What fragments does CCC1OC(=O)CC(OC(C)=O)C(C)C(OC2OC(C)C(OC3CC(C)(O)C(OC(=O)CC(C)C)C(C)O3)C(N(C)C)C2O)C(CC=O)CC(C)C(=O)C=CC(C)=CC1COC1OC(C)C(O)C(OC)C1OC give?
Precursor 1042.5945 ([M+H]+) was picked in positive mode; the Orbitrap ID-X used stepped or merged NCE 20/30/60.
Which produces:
  79.0540=43 [C6H7+]
  83.0489=153 [C5H7O+]
  88.0755=69 [C4H10NO+]
  109.0647=1000 [C7H9O+]
  132.1019=72
  156.1018=61
  174.1128=608
  229.1443=141 [C12H21O4+]
